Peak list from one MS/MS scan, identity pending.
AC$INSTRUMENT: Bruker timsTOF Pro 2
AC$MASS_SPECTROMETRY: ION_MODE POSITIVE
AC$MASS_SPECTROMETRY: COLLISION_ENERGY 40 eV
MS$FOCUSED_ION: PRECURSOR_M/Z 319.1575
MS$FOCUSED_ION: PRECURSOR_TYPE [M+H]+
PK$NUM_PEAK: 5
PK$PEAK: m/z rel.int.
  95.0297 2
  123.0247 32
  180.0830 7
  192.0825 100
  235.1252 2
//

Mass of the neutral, [M+H]+ basis: 319.1575 - 1.0073 = 318.1502 Da
The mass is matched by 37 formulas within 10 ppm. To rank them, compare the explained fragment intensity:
C9H19FN10S +1.0 ppm, 100%
C16H19FN4O2 +3.2 ppm, 100%
C11H20ClFN8 +5.9 ppm, 100%
C9H16F2N10O +8.1 ppm, 100%
The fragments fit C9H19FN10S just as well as C16H19FN4O2, but the true formula is C16H19FN4O2 (+3.2 ppm, RDBE 9).
Working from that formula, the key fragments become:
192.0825 C11H11FNO+, loss of C5H9N3O
180.0830 C10H11FNO+, loss of C6H9N3O
123.0247 C7H4FO+, loss of C9H16N4O
So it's Cc1nnc(CN2CCCN(C(=O)c3ccc(F)cc3)CC2)o1, which fits C16H19FN4O2.
